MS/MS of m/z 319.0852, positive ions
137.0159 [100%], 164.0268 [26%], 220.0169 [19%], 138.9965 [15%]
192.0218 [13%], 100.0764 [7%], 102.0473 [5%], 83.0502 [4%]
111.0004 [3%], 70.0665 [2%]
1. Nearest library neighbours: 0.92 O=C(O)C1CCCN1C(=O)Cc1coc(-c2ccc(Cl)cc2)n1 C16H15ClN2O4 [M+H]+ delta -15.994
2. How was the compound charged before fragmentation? [M+H]+
3. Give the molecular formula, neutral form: C16H15ClN2O3
4. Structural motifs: amide, benzene ring, aryl chloride
5. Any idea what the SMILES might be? O=C(Cc1coc(-c2ccc(Cl)cc2)n1)NC1C2COCC21
6. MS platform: Bruker timsTOF Pro 2
7. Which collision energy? 40 eV
8. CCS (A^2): 178.6
